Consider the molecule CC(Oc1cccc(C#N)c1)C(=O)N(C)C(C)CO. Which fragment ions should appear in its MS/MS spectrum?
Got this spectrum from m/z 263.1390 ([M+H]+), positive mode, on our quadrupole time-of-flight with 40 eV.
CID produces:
Tall [over 30%]: 146.0605 [C9H8NO+],118.0653 [C8H8N+],102.0342 [C7H4N+],88.0763 [C4H10NO+],72.0814 [C4H10N+],91.0545 [C7H7+],116.0499 [C8H6N+]. Medium [5 to 30%]: 128.0497 [C9H6N+],116.1076 [C6H14NO+],119.0495 [C8H7O+],130.0405 [C9H6O+],103.0553 [C8H7+].
